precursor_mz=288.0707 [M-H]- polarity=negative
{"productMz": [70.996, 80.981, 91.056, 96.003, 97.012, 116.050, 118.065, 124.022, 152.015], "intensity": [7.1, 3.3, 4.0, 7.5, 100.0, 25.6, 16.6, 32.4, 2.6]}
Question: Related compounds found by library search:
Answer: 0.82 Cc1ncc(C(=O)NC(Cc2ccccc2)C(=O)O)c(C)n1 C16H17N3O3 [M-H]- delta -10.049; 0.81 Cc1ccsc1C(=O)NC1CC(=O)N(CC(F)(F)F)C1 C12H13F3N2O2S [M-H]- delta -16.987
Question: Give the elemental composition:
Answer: C15H15NO3S
Question: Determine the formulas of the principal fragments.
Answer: 124.022 C6H6NS-; 116.050 C8H6N-; 97.012 C5H5S-
Question: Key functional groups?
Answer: carboxylic acid, amide, benzene ring, thiophene
Question: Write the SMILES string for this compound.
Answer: Cc1cscc1C(=O)NC(Cc1ccccc1)C(=O)O
Question: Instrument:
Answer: Bruker timsTOF Pro 2
Question: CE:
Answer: 60 eV
Question: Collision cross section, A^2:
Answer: 167.8
